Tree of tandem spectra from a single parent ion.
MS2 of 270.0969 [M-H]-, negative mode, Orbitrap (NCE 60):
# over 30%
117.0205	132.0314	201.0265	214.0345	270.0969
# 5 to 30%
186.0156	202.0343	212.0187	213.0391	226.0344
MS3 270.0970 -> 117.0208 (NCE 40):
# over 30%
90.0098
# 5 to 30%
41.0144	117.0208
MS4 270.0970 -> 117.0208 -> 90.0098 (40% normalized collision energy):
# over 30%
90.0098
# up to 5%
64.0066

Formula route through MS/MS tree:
C11H11F3N5- -(C6H10F3N)-> C5HN4- -(CHN)-> C4N3-
FORMULA	C11H12F3N5
SMILES	C1CCCCN1c1nc(C(F)(F)F)nc2nc[nH]c12
